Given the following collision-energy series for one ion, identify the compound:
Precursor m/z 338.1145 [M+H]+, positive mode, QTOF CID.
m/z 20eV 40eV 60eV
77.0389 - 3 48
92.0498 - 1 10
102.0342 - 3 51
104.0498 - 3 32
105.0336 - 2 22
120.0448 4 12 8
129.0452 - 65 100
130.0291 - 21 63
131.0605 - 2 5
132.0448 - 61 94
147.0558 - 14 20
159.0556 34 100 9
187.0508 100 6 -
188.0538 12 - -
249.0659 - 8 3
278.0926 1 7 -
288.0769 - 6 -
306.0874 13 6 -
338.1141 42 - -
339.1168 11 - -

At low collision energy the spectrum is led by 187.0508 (C10H7N2O2+); at high energy, 129.0452 (C8H5N2+) takes over.
Assign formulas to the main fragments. 306.0874 C17H12N3O3+, 187.0508 C10H7N2O2+, 159.0556 C9H7N2O+, 147.0558 C8H7N2O+, 132.0448 C8H6NO+, 130.0291 C8H4NO+, 129.0452 C8H5N2+, 120.0448 C7H6NO+
Determine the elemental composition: C18H15N3O4
Proposed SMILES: COC(=O)c1ccccc1NC(=O)Cn1cnc2ccccc2c1=O
